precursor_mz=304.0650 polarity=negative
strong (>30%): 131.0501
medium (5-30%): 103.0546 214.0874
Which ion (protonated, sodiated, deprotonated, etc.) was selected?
[M-H]-
Anyone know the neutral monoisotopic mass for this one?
305.0722
Formula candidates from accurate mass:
C15H15NO4S (+0.3 ppm), C12H16FNO5S (-3.4 ppm), C8H12FN7O3S (+5.4 ppm), C11H14F2N3O3P (-5.9 ppm); 51 CHNOPSFCl formulas within 10 ppm
Best-fit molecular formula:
C15H15NO4S
Rings/DBs:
9
Suggested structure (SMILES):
Cc1c(C(=O)NC2(C(=O)O)CCSC2)oc2ccccc12
Instrument:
Bruker timsTOF Pro 2
CE:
40 eV
Collision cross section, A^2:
185.9
